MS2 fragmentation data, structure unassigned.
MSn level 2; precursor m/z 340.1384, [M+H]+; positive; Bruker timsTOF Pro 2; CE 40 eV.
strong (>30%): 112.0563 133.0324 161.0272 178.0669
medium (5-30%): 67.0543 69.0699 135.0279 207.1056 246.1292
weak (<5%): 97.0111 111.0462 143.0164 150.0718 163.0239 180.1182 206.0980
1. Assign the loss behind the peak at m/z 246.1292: C2H6O2S
2. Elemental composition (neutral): C17H22FNO3S
3. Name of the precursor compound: N-cyclopentyl-2-(1,1-dioxo-1lambda6-thiolan-3-yl)-N-(2-fluorophenyl)acetamide
4. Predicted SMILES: C(=O)(CC1CCS(=O)(=O)C1)N(c1ccccc1F)C1CCCC1
